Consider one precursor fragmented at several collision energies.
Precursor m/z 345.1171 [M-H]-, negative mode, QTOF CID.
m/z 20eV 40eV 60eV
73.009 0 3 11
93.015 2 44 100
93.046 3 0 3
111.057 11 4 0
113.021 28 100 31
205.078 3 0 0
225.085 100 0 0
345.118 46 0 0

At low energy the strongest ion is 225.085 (C11H11F2N2O-), but at high energy 93.015 (C6H2F-) outgrows it.
fragments	225.085 C11H11F2N2O-, 113.021 C6H3F2-, 111.057 C5H7N2O-, 93.015 C6H2F-, 73.009 C6H-
formula	C17H16F2N4O2
smiles	O=C(Nc1ccncc1)N1CCN(C(=O)c2ccc(F)cc2F)CC1
